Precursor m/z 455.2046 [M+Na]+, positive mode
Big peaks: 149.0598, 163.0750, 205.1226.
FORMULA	C24H32O7
NP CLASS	Shikimates and Phenylpropanoids; Lignans; Dibenzocyclooctadienes lignans
SMILES	COc1cc2c(c(OC)c1OC)-c1c(cc(OC)c(OC)c1OC)CC(C)(O)C(C)C2
NAME	Schisandrin
MAIN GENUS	Schisandra
INSTRUMENT	Orbitrap ID-X
COLLISION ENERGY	60% (normalized)
